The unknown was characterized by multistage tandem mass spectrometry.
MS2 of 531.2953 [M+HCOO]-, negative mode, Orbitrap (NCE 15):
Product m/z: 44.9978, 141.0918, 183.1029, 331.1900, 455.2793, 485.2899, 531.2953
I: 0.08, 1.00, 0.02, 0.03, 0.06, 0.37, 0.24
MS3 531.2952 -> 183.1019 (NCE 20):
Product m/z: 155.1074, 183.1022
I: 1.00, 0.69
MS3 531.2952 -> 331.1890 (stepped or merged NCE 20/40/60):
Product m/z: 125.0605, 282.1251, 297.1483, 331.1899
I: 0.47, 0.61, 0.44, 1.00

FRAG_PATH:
C30H43O8- -(C20H28O5)-> C10H15O3-
C30H43O8- -(C10H16O4)-> C20H27O4-
Q: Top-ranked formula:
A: C29H42O6
Q: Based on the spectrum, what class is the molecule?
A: Steroids and steroid derivatives / Pregnane steroids
Q: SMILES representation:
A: O=C(CCC1CCCC1)OCC(=O)C1(O)CCC2C3CCC4=CC(=O)CCC4(C)C3C(O)CC21C
Q: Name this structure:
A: Hydrocortisone cypionate
